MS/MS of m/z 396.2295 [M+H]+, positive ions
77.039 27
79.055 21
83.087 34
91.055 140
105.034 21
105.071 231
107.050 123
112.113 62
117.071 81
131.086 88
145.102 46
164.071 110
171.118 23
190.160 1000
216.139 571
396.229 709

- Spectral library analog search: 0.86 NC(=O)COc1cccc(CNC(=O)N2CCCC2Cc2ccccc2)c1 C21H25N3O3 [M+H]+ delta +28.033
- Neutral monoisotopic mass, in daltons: 395.2209
- Predicted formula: C23H29N3O3
- Can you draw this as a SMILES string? c1(C2(C)CCCN(C(=O)NCc3cccc(OCC(N)=O)c3)CC2)ccccc1
- Known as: N-{[3-(carbamoylmethoxy)phenyl]methyl}-4-methyl-4-phenylazepane-1-carboxamide
- Instrument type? Bruker timsTOF Pro 2
- Energy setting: 20/40/60 eV combined
- Collision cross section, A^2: 190.7
